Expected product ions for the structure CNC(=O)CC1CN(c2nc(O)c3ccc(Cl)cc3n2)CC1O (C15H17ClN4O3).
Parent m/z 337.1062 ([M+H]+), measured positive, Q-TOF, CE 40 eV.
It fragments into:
82.0658	6
96.0814	5
124.0762	23
154.0058	5
179.0011	23
196.0279	9
208.0278	9
220.0277	11
234.0433	8
246.0435	100
260.0590	24
262.0418	12
270.0436	24
271.0417	5
288.0540	13
306.0650	7
